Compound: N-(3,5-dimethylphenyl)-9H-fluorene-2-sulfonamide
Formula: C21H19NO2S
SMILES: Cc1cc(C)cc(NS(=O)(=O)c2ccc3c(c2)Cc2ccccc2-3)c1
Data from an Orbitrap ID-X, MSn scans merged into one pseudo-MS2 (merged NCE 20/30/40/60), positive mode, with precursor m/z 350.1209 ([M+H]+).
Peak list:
77.0385: 10
79.0541: 10
95.0490: 6
103.0541: 4
106.0650: 60
120.0807: 32
121.0884: 100
132.0806: 3
152.0620: 7
153.0696: 6
163.0542: 5
164.0620: 5
165.0698: 22
181.0648: 7
229.0318: 8
